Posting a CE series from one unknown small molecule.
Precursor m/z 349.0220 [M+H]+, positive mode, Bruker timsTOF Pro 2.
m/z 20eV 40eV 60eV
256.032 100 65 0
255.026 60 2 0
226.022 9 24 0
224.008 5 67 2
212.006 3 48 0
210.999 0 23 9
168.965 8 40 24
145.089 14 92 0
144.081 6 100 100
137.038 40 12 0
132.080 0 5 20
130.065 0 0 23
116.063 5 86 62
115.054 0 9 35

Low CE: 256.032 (C11H15BrNO+) most intense. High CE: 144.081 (C10H10N+) most intense.
Formula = C12H17BrN2O3S
Smiles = C1(C)C(c2ccc(Br)cc2)OCCN1S(=O)(=O)NC
